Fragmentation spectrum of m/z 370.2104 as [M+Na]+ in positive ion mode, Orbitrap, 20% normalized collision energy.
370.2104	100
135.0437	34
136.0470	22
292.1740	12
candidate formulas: C19H29N3O3 (+0.8 ppm), C9H27F2N9O3 (+2.0 ppm), C16H30FN3O4 (-2.5 ppm), C14H30ClN7O (+3.3 ppm), C14H29F4N3O2 (+4.6 ppm); 10 CHNOPSFCl formulas within 5 ppm
formula: C19H29N3O3
smiles: CCN(CC)C(=O)CN1CCCN(C(=O)c2ccccc2OC)CC1
